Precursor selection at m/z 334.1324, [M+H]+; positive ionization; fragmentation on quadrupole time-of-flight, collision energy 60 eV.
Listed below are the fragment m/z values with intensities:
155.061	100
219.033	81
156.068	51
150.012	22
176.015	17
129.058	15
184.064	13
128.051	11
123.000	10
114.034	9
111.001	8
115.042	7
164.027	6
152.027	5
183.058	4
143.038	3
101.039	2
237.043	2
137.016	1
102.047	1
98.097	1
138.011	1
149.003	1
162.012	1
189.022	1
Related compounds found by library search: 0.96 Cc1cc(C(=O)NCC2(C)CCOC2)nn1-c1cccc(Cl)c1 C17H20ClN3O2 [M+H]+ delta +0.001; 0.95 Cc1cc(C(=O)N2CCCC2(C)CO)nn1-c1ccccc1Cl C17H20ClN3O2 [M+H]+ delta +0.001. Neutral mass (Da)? 333.1244. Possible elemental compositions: C12H17F2N5O4 (+0.8 ppm), C17H20ClN3O2 (+2.2 ppm), C13H13F2N9 (-3.2 ppm), C13H18F3N5S (+4.9 ppm), C12H17F6N3O (-7.4 ppm); 59 CHNOPSFCl formulas within 10 ppm. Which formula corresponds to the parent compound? C17H20ClN3O2. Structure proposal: Cc1cc(C(=O)N2CC(O)CCC2C)nn1-c1cccc(Cl)c1.
